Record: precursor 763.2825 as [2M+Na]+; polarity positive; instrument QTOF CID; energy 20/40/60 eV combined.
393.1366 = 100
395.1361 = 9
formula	C19H22N4O2S
